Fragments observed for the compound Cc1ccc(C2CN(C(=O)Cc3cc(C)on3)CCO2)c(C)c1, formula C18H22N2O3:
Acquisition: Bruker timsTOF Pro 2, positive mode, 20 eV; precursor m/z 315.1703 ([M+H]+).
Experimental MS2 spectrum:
# >30%
167.082 192.139 297.161
# 5-30%
168.066 174.129 315.171
# <5%
123.056 145.102 157.102 159.105 200.108 218.119
CCS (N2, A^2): 177.0
